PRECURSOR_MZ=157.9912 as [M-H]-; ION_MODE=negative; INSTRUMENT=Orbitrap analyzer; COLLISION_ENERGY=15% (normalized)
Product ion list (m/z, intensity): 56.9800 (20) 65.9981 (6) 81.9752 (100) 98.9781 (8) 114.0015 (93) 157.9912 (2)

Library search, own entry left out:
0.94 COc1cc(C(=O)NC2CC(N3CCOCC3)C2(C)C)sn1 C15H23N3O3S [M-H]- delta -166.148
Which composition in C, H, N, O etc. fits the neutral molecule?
C5H5NO3S
Losses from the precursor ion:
CO2 (carbon dioxide) to 114.0015
SMILES:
O(C)c1cc(C(=O)O)sn1
